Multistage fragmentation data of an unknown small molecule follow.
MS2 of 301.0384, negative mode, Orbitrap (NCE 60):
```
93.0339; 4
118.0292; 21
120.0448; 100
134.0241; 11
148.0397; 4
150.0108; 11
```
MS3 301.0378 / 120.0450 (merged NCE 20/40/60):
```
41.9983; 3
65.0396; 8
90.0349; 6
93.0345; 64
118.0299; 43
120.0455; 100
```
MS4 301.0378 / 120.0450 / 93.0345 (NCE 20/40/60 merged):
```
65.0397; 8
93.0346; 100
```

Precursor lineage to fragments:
C15H10ClN2O3-, minus C8H4ClNO2 gives C7H6NO-, minus CHN gives C6H5O-
Adduct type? [M-H]-
State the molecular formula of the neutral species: C15H11ClN2O3
Structural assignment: O=C(Cn1c(=O)oc2ccccc21)Nc1ccc(Cl)cc1
Name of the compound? N-(4-Chloro-phenyl)-2-(2-oxo-benzooxazol-3-yl)-acetamide
